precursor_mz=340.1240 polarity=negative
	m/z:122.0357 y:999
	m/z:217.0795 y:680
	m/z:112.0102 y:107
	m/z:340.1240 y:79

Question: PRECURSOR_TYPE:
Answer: [M-H]-
Question: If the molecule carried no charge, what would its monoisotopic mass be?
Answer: 341.1310
Question: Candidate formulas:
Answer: C9H21ClFN9S (-0.1 ppm), C11H18F3N5O4 (+0.6 ppm), C17H19N5OS (+0.7 ppm); 54 CHNOPSFCl formulas within 10 ppm
Question: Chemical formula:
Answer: C17H19N5OS
Question: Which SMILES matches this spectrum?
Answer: Cc1nc(NC(=O)Nc2c[nH]nc2C)sc1Cc1ccc(C)cc1
Question: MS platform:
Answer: Bruker timsTOF Pro 2
Question: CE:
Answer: 20 eV
Question: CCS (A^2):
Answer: 218.0
